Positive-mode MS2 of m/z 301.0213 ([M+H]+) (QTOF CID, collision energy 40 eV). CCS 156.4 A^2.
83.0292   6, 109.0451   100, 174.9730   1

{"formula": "C12H10ClFN2O2S", "diagnostic_ions": "109.0451 = fluorobenzyl", "smiles": "O=S(=O)(Cc1cccc(F)c1)Nc1cc(Cl)ccn1", "name": "N-(4-chloropyridin-2-yl)-1-(3-fluorophenyl)methanesulfonamide"}
